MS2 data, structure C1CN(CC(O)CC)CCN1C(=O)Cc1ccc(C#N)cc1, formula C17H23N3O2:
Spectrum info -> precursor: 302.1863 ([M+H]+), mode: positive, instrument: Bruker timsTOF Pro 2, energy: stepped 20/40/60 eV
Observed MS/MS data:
302.1871 | 100%; 284.1758 | 28%; 259.1445 | 14%;
213.1024 | 22%; 159.1494 | 13%; 141.1388 | 17%;
116.0497 | 66%; 89.0388 | 15%
